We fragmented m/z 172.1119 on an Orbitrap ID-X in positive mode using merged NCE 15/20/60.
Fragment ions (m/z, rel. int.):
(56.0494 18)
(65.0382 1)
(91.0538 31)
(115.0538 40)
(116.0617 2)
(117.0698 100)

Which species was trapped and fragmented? [M+H]+. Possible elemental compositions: C12H13N (-1.0 ppm). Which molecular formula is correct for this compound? C12H13N. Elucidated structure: C#CCNC1CCc2ccccc21. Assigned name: rasagiline.
